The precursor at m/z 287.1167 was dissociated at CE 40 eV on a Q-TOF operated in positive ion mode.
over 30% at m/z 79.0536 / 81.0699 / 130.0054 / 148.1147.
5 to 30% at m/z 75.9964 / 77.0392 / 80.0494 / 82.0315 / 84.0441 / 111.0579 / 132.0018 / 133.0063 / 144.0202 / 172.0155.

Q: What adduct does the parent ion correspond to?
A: [M+H]+
Q: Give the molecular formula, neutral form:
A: C13H19ClN2O3
Q: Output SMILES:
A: Cc1noc(Cl)c1CCC(=O)NCCC1(O)CCC1
